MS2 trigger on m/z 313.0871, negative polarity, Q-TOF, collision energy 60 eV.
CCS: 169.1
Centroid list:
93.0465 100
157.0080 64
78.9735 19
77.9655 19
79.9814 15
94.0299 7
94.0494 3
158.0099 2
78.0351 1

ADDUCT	[M-H]-
FORMULA	C13H18N2O5S
SMILES	N(CC(C(=O)O)C1CCOCC1)S(=O)(=O)c1cccnc1
